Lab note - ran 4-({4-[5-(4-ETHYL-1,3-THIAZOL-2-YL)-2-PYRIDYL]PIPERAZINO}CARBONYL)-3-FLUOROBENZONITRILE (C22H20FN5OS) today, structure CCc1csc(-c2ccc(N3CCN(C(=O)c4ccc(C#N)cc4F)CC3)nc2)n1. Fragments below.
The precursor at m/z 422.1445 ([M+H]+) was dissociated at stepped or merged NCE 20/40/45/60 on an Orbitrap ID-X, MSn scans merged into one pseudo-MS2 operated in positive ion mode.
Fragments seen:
70.995:6 85.011:12 93.013:5[C6H2F+] 99.010:9 100.018:52[C7H2N+] 120.024:10[C7H3FN+] 120.056:5 138.035:6[C7H5FNO+] 146.071:7 148.019:68[C8H3FNO+] 148.030:33 189.048:4[C10H9N2S+] 191.062:27[C10H8FN2O+] 204.059:10[C10H10N3S+] 205.067:18[C10H11N3S+] 206.075:15[C10H12N3S+] 217.067:5 218.075:7[C11H12N3S+] 232.090:52[C12H14N3S+] 422.144:100[C22H21FN5OS+]
